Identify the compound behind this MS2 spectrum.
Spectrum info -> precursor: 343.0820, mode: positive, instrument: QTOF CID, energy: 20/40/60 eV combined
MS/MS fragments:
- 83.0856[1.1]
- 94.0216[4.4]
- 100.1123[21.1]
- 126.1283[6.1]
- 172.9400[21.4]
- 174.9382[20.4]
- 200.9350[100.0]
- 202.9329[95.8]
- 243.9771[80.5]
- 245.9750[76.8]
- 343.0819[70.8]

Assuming [M+H]+, what neutral mass results? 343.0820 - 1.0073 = 342.0747 Da.
Allowing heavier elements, C15H20BrFN2O fits at +1.2 ppm (RDBE 6).
Annotated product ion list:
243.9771 C9H8BrFNO+, loss of C6H13N
200.9350 C7H3BrFO+, loss of C8H18N2
172.9400 C6H3BrF+, loss of C9H18N2O
126.1283 C8H16N+, loss of C7H5BrFNO
100.1123 C6H14N+, loss of C9H7BrFNO
94.0216 C6H3F+, loss of C9H18BrN2O
Interpreted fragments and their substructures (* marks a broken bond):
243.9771 *CCNC(=O)c1cc(Br)ccc1F
200.9350 *C(=O)c1cc(Br)ccc1F
172.9400 *c1cc(Br)ccc1F
126.1283 *CCN1CCCC(C)C1
Assigned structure CC1CCCN(CCNC(=O)c2cc(Br)ccc2F)C1; molecular formula C15H20BrFN2O.
